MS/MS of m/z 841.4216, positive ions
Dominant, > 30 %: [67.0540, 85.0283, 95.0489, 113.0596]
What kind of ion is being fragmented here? [M+H]+
Chemical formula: C42H64O17
Q: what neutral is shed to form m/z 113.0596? C36H56O15
Natural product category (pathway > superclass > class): Terpenoids > Steroids > Cardenolides
Compound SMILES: COC1CC(OC2CCC3(C)C(CCC45CCC(C6=CC(=O)OC6)C(C)(CCC43)C5=O)C2)OC(C)C1OC1OC(COC2OC(CO)C(O)C(O)C2O)C(O)C(O)C1O
Organism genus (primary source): Nerium
Instrument: Orbitrap ID-X
Energy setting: NCE 60%
